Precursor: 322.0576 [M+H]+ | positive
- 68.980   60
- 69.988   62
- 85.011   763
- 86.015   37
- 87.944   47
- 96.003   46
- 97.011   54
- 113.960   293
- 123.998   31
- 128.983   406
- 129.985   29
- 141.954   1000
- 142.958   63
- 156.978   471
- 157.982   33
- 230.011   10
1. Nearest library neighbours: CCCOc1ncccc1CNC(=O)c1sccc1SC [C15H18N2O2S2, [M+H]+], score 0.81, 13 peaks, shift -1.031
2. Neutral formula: C15H15NO3S2
3. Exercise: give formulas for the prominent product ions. 156.978 C6H5OS2+; 141.954 C5H2OS2+; 85.011 C4H5S+
4. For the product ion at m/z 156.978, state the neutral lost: C9H11NO2
5. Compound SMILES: CSc1ccsc1C(=O)Nc1ccc(CCC(=O)O)cc1
6. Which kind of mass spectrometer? Bruker timsTOF Pro 2
7. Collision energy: 60 eV
